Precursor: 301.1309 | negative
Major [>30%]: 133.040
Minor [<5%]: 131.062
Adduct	[M-H]-
Candidate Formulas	C15H18N4O3 (+0.9 ppm), C12H24F2O4S (+6.1 ppm), C11H24ClFN2O4 (-8.9 ppm); 34 CHNOPSFCl formulas within 10 ppm
Formula	C15H18N4O3
Fragments	133.040 C7H5N2O-, 131.062 C8H7N2-
Smiles	C(C)(C)c1cc(C(=O)Nc2cccc(NC(=O)NC)c2)on1
Instrument	Bruker timsTOF Pro 2
Collision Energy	40 eV
Ccs	180.2
